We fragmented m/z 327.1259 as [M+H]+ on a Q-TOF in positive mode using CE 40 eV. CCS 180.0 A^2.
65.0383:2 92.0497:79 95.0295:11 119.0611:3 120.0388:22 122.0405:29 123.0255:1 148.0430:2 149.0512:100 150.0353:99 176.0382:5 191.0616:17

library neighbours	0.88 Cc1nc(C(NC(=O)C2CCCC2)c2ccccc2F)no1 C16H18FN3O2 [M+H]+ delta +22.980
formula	C17H15FN4O2
smiles	Cc1cccc(C(=O)NC(c2noc(C)n2)c2ccccc2F)n1
